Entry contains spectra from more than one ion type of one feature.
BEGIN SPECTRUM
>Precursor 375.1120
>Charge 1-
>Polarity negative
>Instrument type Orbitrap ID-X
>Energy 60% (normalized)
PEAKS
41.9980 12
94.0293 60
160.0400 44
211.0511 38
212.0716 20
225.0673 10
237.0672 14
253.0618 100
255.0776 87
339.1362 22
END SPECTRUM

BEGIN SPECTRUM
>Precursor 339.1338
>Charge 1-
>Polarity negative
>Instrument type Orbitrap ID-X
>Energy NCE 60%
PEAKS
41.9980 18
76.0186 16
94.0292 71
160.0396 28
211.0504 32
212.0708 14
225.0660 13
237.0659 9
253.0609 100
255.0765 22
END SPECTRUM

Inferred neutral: 340.1426 from 375.1120 as [M+Cl]-, 340.1411 from 339.1338 as [M-H]-
Molecular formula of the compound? C19H20N2O4. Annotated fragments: from the [M-H]- precursor, 255.0765 C14H11N2O3-; 253.0609 C14H9N2O3-; 211.0504 C12H7N2O2-; 160.0396 C9H6NO2-; 94.0292 C5H4NO-. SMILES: CC(=O)c1cccc(NC(=O)c2ccc(OC3CCOCC3)nc2)c1. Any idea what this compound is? N-(3-acetylphenyl)-6-(oxan-4-yloxy)pyridine-3-carboxamide.
